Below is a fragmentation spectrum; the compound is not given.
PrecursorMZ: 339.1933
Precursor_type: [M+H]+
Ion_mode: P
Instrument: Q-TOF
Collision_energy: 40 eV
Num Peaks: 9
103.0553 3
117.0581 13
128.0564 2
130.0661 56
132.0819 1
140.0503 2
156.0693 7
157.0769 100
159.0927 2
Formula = C18H22N6O
Groups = methoxy, tertiary amine, benzene ring, pyrrolidine, pyrazole
Smiles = COC1CN(Cc2ccnn2-c2ccccc2)CC1c1cn(C)nn1
